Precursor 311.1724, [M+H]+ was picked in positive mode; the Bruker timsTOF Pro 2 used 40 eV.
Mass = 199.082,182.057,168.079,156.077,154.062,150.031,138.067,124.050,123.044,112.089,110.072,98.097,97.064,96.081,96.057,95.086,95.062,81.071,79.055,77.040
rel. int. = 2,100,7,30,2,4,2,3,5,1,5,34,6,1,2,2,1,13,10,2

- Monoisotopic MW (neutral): 310.1641
- List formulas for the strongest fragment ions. 182.057 C7H8N3O3+; 156.077 C6H10N3O2+; 98.097 C6H12N+; 81.071 C6H9+; 79.055 C6H7+
- If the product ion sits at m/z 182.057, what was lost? C7H15NO
- From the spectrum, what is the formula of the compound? C14H22N4O4
- Does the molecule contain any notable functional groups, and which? ester; methoxy; urea; pyrazole
- Top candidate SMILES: COCCC1(CNC(=O)Nc2cc(C(=O)OC)n(C)n2)CC1
